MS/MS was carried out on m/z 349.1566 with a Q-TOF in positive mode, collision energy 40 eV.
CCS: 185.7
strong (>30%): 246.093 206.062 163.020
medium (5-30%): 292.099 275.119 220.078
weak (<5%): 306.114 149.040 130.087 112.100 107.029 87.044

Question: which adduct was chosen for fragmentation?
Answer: [M+H]+
Question: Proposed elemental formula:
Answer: C18H21FN2O4
Question: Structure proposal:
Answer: COC(=O)CCN1CCN(C(=O)c2cc3cc(F)ccc3o2)CC1C
